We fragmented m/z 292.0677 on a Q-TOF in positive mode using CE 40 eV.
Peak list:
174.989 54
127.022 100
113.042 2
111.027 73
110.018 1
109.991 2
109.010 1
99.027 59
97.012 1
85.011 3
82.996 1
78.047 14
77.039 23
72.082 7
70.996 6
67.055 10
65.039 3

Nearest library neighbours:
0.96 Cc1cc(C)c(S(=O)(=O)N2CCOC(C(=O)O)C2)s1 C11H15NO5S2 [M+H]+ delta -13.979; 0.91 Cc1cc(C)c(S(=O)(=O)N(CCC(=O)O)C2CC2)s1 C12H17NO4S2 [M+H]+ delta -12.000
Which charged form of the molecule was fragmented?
[M+H]+
Give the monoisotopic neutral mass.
291.0599
Which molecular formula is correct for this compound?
C11H17NO4S2
Assign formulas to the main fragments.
174.989 C6H7O2S2+, 111.027 C6H7S+, 99.027 C5H7S+, 72.082 C4H10N+
SMILES:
Cc1cc(C)c(S(=O)(=O)N(CC(=O)O)C(C)C)s1
